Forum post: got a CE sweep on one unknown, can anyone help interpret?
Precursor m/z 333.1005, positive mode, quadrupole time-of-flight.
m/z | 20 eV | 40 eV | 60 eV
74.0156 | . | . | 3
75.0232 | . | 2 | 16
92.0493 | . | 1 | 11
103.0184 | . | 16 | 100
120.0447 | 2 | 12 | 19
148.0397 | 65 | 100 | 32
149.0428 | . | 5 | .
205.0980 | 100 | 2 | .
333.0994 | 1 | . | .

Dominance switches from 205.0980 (C11H13N2O2+) to 103.0184 (C7H3O+) across the collision energy range.
adduct: [M+H]+
fragments: 205.0980 C11H13N2O2+; 148.0397 C8H6NO2+; 120.0447 C7H6NO+; 103.0184 C7H3O+; 92.0493 C6H6N+; 75.0232 C6H3+
formula: C17H17ClN2O3
smiles: c1(C(N)=O)ccc(C(=O)NCC(C)Oc2ccccc2Cl)cc1
